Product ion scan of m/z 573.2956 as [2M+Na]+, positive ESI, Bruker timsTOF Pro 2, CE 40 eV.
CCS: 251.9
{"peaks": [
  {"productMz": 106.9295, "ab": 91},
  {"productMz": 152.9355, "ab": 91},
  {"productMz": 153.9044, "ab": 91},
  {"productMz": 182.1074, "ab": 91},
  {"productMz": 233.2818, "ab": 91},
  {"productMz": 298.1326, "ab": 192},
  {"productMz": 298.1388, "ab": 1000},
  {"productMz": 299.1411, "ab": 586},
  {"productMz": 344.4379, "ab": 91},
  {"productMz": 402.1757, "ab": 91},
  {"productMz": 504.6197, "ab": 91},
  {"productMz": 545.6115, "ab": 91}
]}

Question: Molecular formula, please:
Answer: C16H21NO3
Question: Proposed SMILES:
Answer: CCN(C(=O)C1CCC(C(=O)O)CC1)c1ccccc1
Question: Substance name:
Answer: (1r,4r)-4-[ethyl(phenyl)carbamoyl]cyclohexane-1-carboxylic acid
